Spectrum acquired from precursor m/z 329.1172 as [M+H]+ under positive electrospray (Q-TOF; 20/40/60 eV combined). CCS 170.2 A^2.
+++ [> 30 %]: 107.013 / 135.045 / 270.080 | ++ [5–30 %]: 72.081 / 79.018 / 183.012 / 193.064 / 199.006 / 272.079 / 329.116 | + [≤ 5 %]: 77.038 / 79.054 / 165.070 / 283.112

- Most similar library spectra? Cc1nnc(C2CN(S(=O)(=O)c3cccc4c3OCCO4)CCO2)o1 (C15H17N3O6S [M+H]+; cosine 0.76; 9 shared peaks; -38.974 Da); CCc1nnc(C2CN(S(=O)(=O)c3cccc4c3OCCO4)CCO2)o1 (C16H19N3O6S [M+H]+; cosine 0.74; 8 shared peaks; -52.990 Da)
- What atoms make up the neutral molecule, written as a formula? C14H20N2O5S
- What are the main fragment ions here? 270.080 C12H16NO4S+; 199.006 C8H7O4S+; 193.064 C6H13N2O3S+; 183.012 C8H7O3S+; 135.045 C8H7O2+; 107.013 C6H3O2+; 79.018 C5H3O+; 72.081 C4H10N+
- What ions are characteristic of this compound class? 77.038 = phenyl; 72.081 = valine immonium
- Compound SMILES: CNC(=O)C(NS(=O)(=O)c1cccc2c1OCCO2)C(C)C
